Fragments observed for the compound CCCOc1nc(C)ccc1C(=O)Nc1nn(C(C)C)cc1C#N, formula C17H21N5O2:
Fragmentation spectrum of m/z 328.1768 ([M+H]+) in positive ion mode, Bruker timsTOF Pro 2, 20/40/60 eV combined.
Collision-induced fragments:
30-100%: 136.040 [C7H6NO2+],178.087 [C10H12NO2+]. 5-30%: 80.051 [C5H6N+],108.045 [C6H6NO+],328.178 [C17H22N5O2+]. 0-5%: 138.056 [C7H8NO2+],286.131 [C14H16N5O2+].
